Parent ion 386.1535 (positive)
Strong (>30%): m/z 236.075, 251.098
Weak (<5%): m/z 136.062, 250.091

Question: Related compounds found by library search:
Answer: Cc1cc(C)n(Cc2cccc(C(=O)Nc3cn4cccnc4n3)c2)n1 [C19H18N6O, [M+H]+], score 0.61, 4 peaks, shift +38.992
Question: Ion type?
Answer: [M+H]+
Question: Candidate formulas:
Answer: C12H24F5N3O3S (+1.0 ppm), C21H16FN7 (+2.9 ppm), C14H26Cl2FN5O2 (+3.8 ppm), C11H23N5O10 (+4.5 ppm); 52 CHNOPSFCl formulas within 5 ppm
Question: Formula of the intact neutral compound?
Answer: C21H16FN7
Question: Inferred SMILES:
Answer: CC(Nc1ncnc2nc[nH]c12)c1cc2ccc(F)cc2nc1-c1ccccn1
Question: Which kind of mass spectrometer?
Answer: Orbitrap ID-X
Question: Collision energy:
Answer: NCE 60
